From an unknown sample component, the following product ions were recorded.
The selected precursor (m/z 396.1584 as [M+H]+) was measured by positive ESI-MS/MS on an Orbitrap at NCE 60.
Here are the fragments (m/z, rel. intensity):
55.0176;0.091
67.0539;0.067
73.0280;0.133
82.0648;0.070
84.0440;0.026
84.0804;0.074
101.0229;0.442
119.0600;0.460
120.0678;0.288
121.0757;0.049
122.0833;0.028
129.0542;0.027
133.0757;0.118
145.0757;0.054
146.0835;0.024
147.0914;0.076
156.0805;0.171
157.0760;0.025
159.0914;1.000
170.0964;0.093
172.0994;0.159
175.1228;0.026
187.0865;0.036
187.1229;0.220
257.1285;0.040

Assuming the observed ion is [M+H]+, M is 396.1584 - 1.0073 = 395.1511 Da.
Elemental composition C18H25N3O5S (-0.9 ppm, RDBE 8), picked from 59 formulas within 5 ppm.
Explained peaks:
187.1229 C12H15N2+, loss of C6H11NO5S
172.0994 C11H12N2+, loss of C7H14NO5S
159.0914 C10H11N2+, loss of C8H15NO5S
156.0805 C11H10N+, loss of C7H16N2O5S
120.0678 C7H8N2+, loss of C11H18NO5S
119.0600 C7H7N2+, loss of C11H19NO5S
101.0229 C4H5O3+, loss of C14H21N3O2S
Likely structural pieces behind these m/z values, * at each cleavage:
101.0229 *OC(=O)CCC(*)=O
Assigned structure CCOC(=O)CCC(=O)N1CCC(N2c3ccccc3N(C)S2(=O)=O)CC1; molecular formula C18H25N3O5S.
